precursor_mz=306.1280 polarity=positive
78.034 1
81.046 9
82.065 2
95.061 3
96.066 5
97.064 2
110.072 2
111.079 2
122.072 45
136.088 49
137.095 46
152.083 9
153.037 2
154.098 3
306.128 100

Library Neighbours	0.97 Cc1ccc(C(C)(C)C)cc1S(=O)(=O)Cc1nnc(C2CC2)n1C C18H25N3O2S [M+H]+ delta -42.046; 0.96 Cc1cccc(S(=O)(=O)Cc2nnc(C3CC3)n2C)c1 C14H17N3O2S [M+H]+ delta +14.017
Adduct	[M+H]+
Neutral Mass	305.1198
Candidate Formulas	C15H19N3O2S (+3.0 ppm), C12H18ClF2N5 (-3.8 ppm), C9H21F2N3O4S (-4.5 ppm); 41 CHNOPSFCl formulas within 10 ppm
Formula	C15H19N3O2S
Precursor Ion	C15H20N3O2S+
Rdbe	8
Smiles	Cc1ccc(S(=O)(=O)Cc2nnc(C3CC3)n2C)cc1C
Instrument	Bruker timsTOF Pro 2
Collision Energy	20/40/60 eV combined
Ccs	174.6
